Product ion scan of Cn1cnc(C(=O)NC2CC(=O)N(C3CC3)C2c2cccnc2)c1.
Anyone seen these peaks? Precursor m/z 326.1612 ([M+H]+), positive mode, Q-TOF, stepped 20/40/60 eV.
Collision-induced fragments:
81.0456,0.03 [C4H5N2+]|91.0548,0.17|92.0524,0.03|109.0402,1.00 [C5H5N2O+]|116.0502,0.05 [C8H6N+]
117.0579,0.26 [C8H7N+]|118.0655,0.38 [C8H8N+]|126.0668,0.32 [C5H8N3O+]|144.0701,0.12 [C9H8N2+]|145.0766,0.17 [C9H9N2+]
166.0983,0.04 [C8H12N3O+]|173.1081,0.47 [C11H13N2+]|201.1030,0.90 [C12H13N2O+]|269.1043,0.05 [C14H13N4O2+]|326.1620,0.33 [C17H20N5O2+]
